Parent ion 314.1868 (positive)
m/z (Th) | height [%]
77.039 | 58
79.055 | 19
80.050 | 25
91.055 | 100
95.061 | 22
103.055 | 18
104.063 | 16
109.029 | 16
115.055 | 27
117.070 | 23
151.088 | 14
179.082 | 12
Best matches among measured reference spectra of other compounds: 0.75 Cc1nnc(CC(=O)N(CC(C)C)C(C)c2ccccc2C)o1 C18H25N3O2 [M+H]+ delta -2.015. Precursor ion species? [M+H]+. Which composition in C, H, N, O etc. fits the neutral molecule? C18H23N3O2. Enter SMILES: CCc1cc(NC(=O)c2c(CC)c(CC)n[nH]c2=O)ccc1C. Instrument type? Bruker timsTOF Pro 2. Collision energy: 60 eV. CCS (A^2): 178.6.
